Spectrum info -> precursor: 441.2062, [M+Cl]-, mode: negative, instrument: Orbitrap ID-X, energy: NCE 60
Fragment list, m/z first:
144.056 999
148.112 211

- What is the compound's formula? C24H30N4O2
- Inferred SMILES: c1(NCCCN(CCCC)c2ccccc2)nc(C(=O)OCC)nc2ccccc12
